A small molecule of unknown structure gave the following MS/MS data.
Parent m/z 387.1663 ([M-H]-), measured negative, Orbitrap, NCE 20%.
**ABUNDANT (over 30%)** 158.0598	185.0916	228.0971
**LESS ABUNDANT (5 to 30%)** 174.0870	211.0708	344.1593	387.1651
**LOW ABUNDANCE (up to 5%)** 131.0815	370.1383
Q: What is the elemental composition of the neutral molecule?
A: C19H24N4O5
Q: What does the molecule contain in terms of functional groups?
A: carboxylic acid; amide; ketone; urea; benzene ring; indole
Q: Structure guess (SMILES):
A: CC(=O)c1cn(CCC(=O)NC(CCCNC(N)=O)C(=O)O)c2ccccc12
